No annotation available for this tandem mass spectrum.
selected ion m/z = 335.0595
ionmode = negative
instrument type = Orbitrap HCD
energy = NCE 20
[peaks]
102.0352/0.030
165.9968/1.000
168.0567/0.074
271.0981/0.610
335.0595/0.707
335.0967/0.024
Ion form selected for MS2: [M-H]-
State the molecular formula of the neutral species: C17H12N4O2S
Canonical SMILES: Cc1ccc(NS(=O)(=O)c2cccc(C#N)c2)c2[nH]cc(C#N)c12
